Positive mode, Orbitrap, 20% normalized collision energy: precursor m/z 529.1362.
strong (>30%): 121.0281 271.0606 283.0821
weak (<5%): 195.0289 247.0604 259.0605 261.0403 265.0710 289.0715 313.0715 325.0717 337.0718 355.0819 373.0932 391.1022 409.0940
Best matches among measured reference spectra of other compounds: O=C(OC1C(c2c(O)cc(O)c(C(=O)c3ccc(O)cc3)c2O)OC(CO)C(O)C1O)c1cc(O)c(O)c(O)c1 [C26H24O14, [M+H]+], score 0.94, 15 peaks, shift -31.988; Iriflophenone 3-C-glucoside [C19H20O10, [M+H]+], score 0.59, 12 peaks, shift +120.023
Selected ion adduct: [M+H]+
exact_mass_neutral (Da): 528.1268
Best-fit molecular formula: C26H24O12
Assign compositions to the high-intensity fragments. 409.0940 C22H17O8+; 313.0715 C17H13O6+; 283.0821 C13H15O7+; 271.0606 C15H11O5+; 247.0604 C13H11O5+; 121.0281 C7H5O2+
Which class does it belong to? Carbohydrates and carbohydrate conjugates
Exam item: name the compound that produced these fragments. 3-[2-O-(4-Hydroxybenzoyl)-beta-D-glucopyranosyl]-2,4,4',6-tetrahydroxybenzophenone
Give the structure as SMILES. O=C(OC1C(c2c(O)cc(O)c(C(=O)c3ccc(O)cc3)c2O)OC(CO)C(O)C1O)c1ccc(O)cc1
